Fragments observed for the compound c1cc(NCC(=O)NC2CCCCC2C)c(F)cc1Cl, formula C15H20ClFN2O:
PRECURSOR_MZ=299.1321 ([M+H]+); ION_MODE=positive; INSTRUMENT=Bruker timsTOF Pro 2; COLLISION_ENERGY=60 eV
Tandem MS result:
over 30%: 102.0344 / 111.0001 / 158.0174 | 5 to 30%: 74.0157 / 75.0235 / 95.0294 / 122.0404 / 123.0482 / 129.9984 / 138.0112
CCS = 173.5
